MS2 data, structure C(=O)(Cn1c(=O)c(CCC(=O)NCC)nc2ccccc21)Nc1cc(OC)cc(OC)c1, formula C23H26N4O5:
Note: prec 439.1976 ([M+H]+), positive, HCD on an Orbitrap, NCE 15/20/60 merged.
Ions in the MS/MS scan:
Low abundance [<5%]: 187.0865, 166.0861, 215.0815, 258.1236, 154.0860
Less abundant [5-30%]: 213.0658, 157.0759, 173.0710, 112.0756, 58.0650, 241.0607, 394.1398, 185.0709
Abundant [>30%]: 286.1187
